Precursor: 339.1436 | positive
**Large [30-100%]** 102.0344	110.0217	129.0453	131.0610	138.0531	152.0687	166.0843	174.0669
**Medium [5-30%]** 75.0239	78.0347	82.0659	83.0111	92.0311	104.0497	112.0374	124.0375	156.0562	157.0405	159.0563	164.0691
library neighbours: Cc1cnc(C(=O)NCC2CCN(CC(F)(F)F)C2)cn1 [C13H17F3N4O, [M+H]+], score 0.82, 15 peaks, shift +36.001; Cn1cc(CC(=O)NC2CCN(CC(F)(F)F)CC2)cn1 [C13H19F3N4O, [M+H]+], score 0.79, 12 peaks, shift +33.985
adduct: [M+H]+
candidate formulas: C16H17F3N4O (+2.6 ppm), C10H20ClFN8O2 (-5.5 ppm), C13H21F3N4OS (-7.4 ppm); 56 CHNOPSFCl formulas within 10 ppm
formula: C16H17F3N4O
smiles: O=C(NC1CCCN(CC(F)(F)F)C1)c1ccnc2ccncc12
instrument: Bruker timsTOF Pro 2
collision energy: 60 eV
ccs: 176.0
